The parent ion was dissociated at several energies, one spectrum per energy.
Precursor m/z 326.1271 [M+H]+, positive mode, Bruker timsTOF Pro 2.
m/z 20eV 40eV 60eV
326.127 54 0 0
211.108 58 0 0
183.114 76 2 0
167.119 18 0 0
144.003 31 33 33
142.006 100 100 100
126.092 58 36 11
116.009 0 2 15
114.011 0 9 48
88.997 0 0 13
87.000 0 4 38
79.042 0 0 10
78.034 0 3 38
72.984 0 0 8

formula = C15H20ClN3O3
smiles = CNC(=O)C12CCOCC1CN(C(=O)c1cc(Cl)cn1C)C2
